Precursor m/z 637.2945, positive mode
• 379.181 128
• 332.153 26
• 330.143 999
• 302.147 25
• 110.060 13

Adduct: [2M+Na]+
Formula: C15H21N3O4
Fragments: 330.143 C15H21N3NaO4+
Name: 2-(3-hydroxy-2-oxoazepan-1-yl)-N-(6-methoxypyridin-3-yl)-N-methylacetamide
Smiles: COc1ccc(N(C)C(=O)CN2CCCCC(O)C2=O)cn1
Instrument: Bruker timsTOF Pro 2
Collision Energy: 40 eV
Ccs: 256.9
